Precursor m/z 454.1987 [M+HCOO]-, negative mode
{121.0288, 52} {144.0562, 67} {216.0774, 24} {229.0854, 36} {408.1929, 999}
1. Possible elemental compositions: C23H27N3O4 (+0.8 ppm), C16H27N9O2S (-0.8 ppm), C11H30F2N7O5P (-2.2 ppm), C15H32Cl2F3N5 (+4.4 ppm); 45 CHNOPSFCl formulas within 5 ppm
2. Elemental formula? C23H27N3O4
3. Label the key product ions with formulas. 408.1929 C23H26N3O4-; 144.0562 C8H6N3-
4. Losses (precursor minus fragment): CH2O2 (formic acid from the adduct) to 408.1929
5. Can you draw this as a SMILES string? CCOC(=O)c1nc(NCCc2ccc(OCC)c(OCC)c2)c2ccccc2n1
6. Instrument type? Orbitrap ID-X, MSn scans merged into one pseudo-MS2
7. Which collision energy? stepped or merged NCE 15/20/40/60
